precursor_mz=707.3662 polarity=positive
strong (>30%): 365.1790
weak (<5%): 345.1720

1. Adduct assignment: [2M+Na]+
2. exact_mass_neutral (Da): 342.1890
3. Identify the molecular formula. C16H27FN4OS
4. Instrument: Bruker timsTOF Pro 2
5. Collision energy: stepped 20/40/60 eV
6. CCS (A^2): 247.1
